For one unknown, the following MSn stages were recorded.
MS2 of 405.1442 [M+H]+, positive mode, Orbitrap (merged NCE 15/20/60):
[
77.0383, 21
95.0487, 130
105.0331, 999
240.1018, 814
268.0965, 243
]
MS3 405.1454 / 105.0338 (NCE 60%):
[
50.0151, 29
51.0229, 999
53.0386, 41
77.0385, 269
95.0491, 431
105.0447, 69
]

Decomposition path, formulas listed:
C23H21N2O5+, minus C16H16N2O4 gives C7H5O+
What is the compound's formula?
C23H20N2O5
SMILES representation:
O=C(O)c1ccc(NC(=O)C(Cc2ccc(O)cc2)NC(=O)c2ccccc2)cc1
Any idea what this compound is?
bentiromide
